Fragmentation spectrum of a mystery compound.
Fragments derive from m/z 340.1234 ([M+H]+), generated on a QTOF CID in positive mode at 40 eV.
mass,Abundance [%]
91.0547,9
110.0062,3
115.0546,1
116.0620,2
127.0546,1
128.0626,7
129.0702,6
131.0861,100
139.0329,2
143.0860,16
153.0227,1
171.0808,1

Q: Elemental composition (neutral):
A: C17H17N5OS
Q: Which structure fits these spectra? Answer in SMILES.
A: C(C(=O)NC1CCCc2ccccc21)n1nnc(-c2cccs2)n1
